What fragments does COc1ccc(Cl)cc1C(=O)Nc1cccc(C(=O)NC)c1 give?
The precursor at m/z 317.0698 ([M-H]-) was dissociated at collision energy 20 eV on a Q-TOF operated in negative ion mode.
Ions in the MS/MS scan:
+++ [30-100%]: 317.0701 [C16H14ClN2O3-]	175.0513 [C9H7N2O2-]
++ [5-30%]: 118.0299 [C7H4NO-]	111.0015 [C6H4Cl-]
+ [0-5%]: 141.0113 [C7H6ClO-]
Collision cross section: 178.6
